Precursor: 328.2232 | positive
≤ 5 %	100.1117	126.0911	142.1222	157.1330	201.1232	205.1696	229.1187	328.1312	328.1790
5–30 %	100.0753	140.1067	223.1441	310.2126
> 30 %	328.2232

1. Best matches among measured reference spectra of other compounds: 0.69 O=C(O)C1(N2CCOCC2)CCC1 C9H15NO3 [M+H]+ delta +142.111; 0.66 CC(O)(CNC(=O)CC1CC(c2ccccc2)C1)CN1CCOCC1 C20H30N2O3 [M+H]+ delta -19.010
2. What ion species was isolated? [M+H]+
3. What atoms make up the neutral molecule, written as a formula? C16H29N3O4
4. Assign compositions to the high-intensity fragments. 310.2126 C16H28N3O3+, 223.1441 C12H19N2O2+, 140.1067 C8H14NO+, 100.1117 C6H14N+, 100.0753 C5H10NO+
5. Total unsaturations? 4
6. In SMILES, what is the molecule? CC1CCN(C(=O)C(=O)NCC(C)(O)CN2CCOCC2)CC1
7. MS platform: Orbitrap ID-X
8. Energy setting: NCE 20
